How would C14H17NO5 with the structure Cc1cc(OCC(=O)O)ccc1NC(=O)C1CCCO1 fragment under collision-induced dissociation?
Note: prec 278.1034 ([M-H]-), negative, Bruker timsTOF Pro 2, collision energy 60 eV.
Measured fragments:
m/z 78.035 / 58; 84.045 / 26; 92.050 / 45; 106.030 / 89; 107.038 / 61; 107.050 / 230; 114.057 / 42; 120.046 / 55; 121.054 / 1000; 132.046 / 117; 134.025 / 694; 147.082 / 138; 148.040 / 161; 160.041 / 68; 177.093 / 66; 220.098 / 51
CCS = 177.1
